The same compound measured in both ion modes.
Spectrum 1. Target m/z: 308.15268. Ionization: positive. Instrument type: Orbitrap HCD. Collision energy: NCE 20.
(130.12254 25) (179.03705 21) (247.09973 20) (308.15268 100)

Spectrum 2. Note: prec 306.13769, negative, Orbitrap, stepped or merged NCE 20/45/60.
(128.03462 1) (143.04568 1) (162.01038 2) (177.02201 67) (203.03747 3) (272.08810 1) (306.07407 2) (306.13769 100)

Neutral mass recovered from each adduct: 307.1454 from 308.15268 as [M+H]+; 307.1450 from 306.13769 as [M-H]-.
FORMULA: C16H22ClN3O
FRAGMENTS: from the [M-H]- precursor, 203.03747 C11H8ClN2-, 177.02201 C9H6ClN2-
SMILES: c12ccc(Cl)cc1nccc2NC(C)CCCNCCO
NAME: Cletoquine
